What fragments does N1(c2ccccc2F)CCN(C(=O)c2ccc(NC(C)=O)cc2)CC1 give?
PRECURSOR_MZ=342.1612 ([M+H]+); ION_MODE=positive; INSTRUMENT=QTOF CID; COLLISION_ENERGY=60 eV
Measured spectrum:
dominant (over 30%): 120.0449 [C7H6NO+], 92.0502 | intermediate (5 to 30%): 121.0389 | minor (up to 5%): 65.0392
CCS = 188.3
